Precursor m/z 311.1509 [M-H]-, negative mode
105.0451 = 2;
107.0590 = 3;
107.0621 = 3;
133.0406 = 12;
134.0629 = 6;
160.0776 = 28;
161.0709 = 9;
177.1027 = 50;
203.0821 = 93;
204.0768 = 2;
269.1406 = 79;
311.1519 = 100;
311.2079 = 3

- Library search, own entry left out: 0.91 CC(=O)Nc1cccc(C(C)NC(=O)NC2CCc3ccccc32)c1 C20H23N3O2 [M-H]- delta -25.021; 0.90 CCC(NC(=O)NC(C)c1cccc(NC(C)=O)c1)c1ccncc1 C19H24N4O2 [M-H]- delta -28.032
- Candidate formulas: C17H20N4O2 (-1.4 ppm), C9H22ClFN8O (-2.4 ppm), C10H17FN10O (+3.5 ppm), C13H28O6S (-8.0 ppm); 30 CHNOPSFCl formulas within 10 ppm
- Write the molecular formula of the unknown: C17H20N4O2
- Ion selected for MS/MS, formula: C17H19N4O2-
- Can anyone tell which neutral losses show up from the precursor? C2H2O (ketene) to 269.1406
- Deduced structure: CC(=O)Nc1cccc(C(C)NC(=O)NCc2cccnc2)c1
- Putative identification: N-{3-[1-({[(pyridin-3-yl)methyl]carbamoyl}amino)ethyl]phenyl}acetamide
- Which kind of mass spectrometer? Bruker timsTOF Pro 2
- CE: 20 eV
- Collision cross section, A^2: 173.6
